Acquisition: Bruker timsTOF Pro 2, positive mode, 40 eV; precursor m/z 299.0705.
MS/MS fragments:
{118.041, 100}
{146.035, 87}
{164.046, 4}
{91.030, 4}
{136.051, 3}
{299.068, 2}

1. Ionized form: [M+H]+
2. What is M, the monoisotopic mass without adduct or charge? 298.0621
3. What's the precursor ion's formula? C15H12ClN4O+
4. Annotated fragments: 146.035 C7H4N3O+, 118.041 C6H4N3+
5. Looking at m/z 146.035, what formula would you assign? C7H4N3O+
6. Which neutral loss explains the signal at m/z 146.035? C8H8ClN
7. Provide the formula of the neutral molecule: C15H11ClN4O
8. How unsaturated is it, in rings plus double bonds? 12
9. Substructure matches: amide, benzene ring, pyridine, imidazole, aryl chloride
10. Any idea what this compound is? 4-chloro-1-{3H-imidazo[4,5-b]pyridine-7-carbonyl}-2,3-dihydro-1H-indole
11. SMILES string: O=C(c1ccnc2[nH]cnc12)N1CCc2c(Cl)cccc21
